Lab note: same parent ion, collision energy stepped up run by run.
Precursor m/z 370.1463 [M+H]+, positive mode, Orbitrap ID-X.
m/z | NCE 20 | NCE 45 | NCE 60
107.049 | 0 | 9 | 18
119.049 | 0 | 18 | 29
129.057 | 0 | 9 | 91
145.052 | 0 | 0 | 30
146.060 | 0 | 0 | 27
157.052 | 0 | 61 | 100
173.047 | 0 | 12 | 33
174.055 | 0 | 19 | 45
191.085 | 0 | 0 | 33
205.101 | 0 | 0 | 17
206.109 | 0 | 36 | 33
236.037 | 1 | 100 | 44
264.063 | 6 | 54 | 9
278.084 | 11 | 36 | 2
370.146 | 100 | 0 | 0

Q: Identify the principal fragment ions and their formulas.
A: 278.084 C14H16NO3S+, 236.037 C11H10NO3S+, 206.109 C16H14+, 205.101 C16H13+, 191.085 C15H11+, 107.049 C7H7O+
Q: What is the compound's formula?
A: C21H23NO3S
Q: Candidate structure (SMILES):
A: CCCN1CC(c2ccc(S(C)(=O)=O)cc2)=C(c2ccc(C)cc2)C1=O
Q: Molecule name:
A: Imrecoxib
